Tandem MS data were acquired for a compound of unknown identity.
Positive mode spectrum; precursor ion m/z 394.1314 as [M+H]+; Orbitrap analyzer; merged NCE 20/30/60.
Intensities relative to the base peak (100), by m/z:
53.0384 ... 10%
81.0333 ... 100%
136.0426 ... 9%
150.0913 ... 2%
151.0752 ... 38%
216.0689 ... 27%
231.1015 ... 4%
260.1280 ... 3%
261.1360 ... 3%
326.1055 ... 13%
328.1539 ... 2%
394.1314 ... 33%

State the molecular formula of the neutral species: C19H23NO6S. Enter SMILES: O(C)c1cc(CC(=O)N2CCC(S(=O)(=O)Cc3ccco3)C2)ccc1OC.
